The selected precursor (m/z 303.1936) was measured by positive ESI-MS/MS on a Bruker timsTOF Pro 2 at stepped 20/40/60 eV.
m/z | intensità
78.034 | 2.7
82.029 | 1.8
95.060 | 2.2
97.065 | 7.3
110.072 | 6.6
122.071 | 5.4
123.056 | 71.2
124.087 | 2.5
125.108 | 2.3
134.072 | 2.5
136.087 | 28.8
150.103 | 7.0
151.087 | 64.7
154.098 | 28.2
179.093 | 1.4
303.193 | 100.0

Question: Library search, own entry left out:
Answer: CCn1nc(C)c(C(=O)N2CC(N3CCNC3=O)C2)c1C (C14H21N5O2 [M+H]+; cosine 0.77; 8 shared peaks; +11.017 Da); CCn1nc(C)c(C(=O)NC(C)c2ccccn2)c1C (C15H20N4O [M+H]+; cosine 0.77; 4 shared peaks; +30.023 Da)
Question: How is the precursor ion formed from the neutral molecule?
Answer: [M+H]+
Question: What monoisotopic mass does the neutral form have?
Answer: 302.1855
Question: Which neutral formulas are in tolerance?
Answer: C12H23FN6O2 (-1.1 ppm), C17H25F3O (+1.9 ppm), C15H22N6O (+2.7 ppm), C13H27N4O2P (-2.8 ppm), C20H24F2 (+5.7 ppm); 17 CHNOPSFCl formulas within 10 ppm
Question: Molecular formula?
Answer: C15H22N6O
Question: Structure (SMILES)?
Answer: Cc1nc2n(n1)CC(NC(=O)c1c(C)nn(CC)c1C)CC2
Question: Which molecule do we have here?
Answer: 1-ethyl-3,5-dimethyl-N-{2-methyl-5H,6H,7H,8H-[1,2,4]triazolo[1,5-a]pyridin-6-yl}-1H-pyrazole-4-carboxamide
